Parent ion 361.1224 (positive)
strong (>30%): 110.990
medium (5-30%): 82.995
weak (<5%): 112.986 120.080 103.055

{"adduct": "[M+H]+", "formula": "C18H20N2O4S", "fragments": "110.990 C5H3OS+, 82.995 C4H3S+", "groups": "carboxylic acid; amide; benzene ring; thiophene", "smiles": "CC(CC(=O)O)NC(=O)C(Cc1ccccc1)NC(=O)c1cccs1", "name": "3-{3-phenyl-2-[(thiophen-2-yl)formamido]propanamido}butanoic acid", "instrument": "Bruker timsTOF Pro 2", "collision_energy": "60 eV", "ccs": "183.5"}
